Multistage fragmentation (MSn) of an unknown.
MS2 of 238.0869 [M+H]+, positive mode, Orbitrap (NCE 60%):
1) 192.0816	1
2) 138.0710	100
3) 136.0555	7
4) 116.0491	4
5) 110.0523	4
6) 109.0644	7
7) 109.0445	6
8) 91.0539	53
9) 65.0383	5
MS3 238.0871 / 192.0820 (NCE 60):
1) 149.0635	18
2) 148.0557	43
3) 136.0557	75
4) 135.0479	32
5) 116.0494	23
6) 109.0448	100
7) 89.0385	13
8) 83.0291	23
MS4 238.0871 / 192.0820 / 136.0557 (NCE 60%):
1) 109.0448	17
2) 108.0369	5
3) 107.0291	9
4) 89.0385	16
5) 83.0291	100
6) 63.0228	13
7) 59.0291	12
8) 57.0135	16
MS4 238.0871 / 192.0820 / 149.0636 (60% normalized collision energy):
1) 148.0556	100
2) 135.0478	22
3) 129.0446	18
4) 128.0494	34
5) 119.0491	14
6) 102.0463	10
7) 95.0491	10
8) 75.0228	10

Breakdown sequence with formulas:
C12H13FNO3+, minus CH2O2 gives C11H11FNO+, minus C3H4O gives C8H7FN+
C12H13FNO3+, minus CH2O2 gives C11H11FNO+, minus C2H3O gives C9H8FN+
Formula:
C12H12FNO3
Which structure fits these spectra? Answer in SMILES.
Cc1ccc(N2CC(C(=O)O)CC2=O)c(F)c1
Structure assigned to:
1-(2-fluoro-4-methylphenyl)-5-oxopyrrolidine-3-carboxylic acid
